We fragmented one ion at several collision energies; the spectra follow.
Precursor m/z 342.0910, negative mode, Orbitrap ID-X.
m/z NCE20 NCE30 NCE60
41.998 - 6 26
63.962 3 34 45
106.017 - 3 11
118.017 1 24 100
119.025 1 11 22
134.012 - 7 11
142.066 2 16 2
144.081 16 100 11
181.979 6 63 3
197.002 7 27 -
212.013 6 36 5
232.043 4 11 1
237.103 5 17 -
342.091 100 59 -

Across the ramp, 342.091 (C17H16N3O3S-) is the base peak at the low end and 118.017 (C6H2N2O-) at the high end.
Question: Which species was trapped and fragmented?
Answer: [M-H]-
Question: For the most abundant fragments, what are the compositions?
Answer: 212.013 C7H6N3O3S-; 197.002 C7H5N2O3S-; 181.979 C6H2N2O3S-; 144.081 C10H10N-; 119.025 C6H3N2O-; 118.017 C6H2N2O-; 63.962 O2S-
Question: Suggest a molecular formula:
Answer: C17H17N3O3S
Question: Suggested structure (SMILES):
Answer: Cc1ccc2c(c1)CCC2NS(=O)(=O)c1cnc2onc(C)c2c1
